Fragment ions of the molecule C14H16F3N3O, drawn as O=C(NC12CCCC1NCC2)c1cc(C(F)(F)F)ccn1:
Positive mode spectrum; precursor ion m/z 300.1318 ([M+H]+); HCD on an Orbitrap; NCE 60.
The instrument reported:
dominant (above 30% of base peak): m/z 110.0965	81.0699	82.0651
intermediate (5-30%): m/z 164.0320	93.0699	192.0270	69.0699	67.0542	91.0543	79.0542	55.0543	95.0492
minor (below 5%): m/z 68.0495	108.0809	191.0430	83.0855	69.0573
